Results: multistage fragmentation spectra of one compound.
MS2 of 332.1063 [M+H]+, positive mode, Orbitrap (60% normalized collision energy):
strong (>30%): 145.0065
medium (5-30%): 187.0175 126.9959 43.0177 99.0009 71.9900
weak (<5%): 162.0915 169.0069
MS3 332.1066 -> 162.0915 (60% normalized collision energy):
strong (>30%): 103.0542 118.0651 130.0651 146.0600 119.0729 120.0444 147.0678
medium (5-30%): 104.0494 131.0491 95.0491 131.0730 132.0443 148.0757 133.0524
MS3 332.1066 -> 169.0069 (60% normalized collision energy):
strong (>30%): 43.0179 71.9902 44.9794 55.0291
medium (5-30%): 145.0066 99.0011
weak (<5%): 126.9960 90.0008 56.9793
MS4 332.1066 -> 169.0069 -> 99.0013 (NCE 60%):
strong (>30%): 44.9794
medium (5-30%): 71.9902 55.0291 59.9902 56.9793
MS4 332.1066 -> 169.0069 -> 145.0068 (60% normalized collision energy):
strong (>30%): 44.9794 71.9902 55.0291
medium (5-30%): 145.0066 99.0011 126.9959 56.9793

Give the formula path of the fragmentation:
C16H18N3O3S+ -(C6H6N2O2S)-> C10H12NO+
C16H18N3O3S+ -(C10H13NO)-> C6H5N2O2S+ -(C3H2O2)-> C3H3N2S+
C16H18N3O3S+ -(C10H13NO)-> C6H5N2O2S+ -(C2)-> C4H5N2O2S+
FORMULA	C16H17N3O3S
SMILES	COc1cccc2c1N(C(=O)c1csc(NC(C)=O)n1)CCC2
